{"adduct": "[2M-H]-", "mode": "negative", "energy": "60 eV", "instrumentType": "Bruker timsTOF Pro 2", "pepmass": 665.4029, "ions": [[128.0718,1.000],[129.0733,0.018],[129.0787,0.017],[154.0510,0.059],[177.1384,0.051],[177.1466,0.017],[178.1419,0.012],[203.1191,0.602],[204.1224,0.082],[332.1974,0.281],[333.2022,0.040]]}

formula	C18H27N3O3
fragments	332.1974 C18H26N3O3-; 203.1191 C12H15N2O-; 177.1384 C11H17N2-; 154.0510 C7H8NO3-; 128.0718 C6H10NO2-
smiles	CCC(C)c1nc(C)c(CC(=O)NC2CCC(C(=O)O)C2)c(C)n1
